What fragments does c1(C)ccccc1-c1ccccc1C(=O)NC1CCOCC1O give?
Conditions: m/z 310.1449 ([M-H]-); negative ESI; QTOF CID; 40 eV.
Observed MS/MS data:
> 84.046,3% = C4H6NO-
> 112.040,5% = C5H6NO2-
> 165.071,82% = C13H9-
> 167.086,3% = C13H11-
> 191.087,3%
> 193.066,100% = C14H9O-
> 278.119,9% = C18H16NO2-
CCS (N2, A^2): 173.8
